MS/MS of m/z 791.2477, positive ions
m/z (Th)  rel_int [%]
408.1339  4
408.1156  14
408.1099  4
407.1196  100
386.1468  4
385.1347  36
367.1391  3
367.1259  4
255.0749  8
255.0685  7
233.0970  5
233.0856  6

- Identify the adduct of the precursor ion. [2M+Na]+
- Molecular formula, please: C18H19F3N2O4
- Give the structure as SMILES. Cc1ccc(C(=O)NCC(F)(F)F)cc1NC(=O)C1CC=CCC1C(=O)O
- Proposed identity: 6-({2-methyl-5-[(2,2,2-trifluoroethyl)carbamoyl]phenyl}carbamoyl)cyclohex-3-ene-1-carboxylic acid
- MS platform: Bruker timsTOF Pro 2
- Collision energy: 40 eV
- CCS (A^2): 267.1
